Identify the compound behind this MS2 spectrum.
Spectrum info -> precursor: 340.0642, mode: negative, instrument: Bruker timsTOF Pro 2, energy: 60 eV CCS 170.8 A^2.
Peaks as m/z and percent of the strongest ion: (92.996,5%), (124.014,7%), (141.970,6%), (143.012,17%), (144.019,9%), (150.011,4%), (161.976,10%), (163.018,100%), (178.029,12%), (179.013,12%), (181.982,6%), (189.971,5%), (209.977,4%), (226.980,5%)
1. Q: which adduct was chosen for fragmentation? [M-H]-
2. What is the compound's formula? C13H15F4NO3S
3. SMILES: C1CCC(CNS(=O)(=O)c2ccc(F)c(C(F)(F)F)c2)CO1
4. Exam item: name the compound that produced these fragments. 4-fluoro-N-[(oxan-3-yl)methyl]-3-(trifluoromethyl)benzene-1-sulfonamide
